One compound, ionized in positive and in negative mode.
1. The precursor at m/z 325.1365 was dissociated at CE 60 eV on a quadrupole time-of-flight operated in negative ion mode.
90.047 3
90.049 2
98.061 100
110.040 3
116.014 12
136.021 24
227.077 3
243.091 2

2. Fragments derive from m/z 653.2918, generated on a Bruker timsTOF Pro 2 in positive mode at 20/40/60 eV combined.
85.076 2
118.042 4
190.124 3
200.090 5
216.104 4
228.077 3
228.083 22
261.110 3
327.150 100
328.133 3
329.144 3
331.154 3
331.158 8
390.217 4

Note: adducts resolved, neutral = 326.1438 from 325.1365 as [M-H]-, 326.1423 from 653.2918 as [2M+H]+.
- Candidate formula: C19H19FN2O2
- Which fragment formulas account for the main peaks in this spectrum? from the [M-H]- precursor, 227.077 C14H10FNO-, 136.021 C7H3FNO-, 116.014 C7H2NO-, 98.061 C5H8NO-
- Structure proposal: CC1CC1C(=O)NCc1ccc(C(=O)Nc2ccc(F)cc2)cc1
